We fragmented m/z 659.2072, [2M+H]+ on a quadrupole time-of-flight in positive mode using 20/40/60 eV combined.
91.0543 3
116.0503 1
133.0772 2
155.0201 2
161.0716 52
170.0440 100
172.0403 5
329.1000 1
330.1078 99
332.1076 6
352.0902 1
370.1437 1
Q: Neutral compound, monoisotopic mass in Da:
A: 329.0998
Q: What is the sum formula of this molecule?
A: C17H16FN3OS
Q: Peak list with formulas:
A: 170.0440 C8H9FNS+
Q: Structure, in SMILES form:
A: CSc1ccc(NCc2nnc(Cc3ccccc3)o2)cc1F
Q: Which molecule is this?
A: N-[(5-benzyl-1,3,4-oxadiazol-2-yl)methyl]-3-fluoro-4-(methylsulfanyl)aniline
